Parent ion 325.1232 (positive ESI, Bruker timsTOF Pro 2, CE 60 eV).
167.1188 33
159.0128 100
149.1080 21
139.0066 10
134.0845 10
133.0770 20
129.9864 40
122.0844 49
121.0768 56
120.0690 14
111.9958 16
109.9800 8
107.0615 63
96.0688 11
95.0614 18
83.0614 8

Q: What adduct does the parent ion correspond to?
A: [M+H]+
Q: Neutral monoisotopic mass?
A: 324.1153
Q: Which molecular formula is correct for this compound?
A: C15H18ClFN4O
Q: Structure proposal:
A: N(CC1CCCOC1c1nccn1C)c1ncc(Cl)cc1F
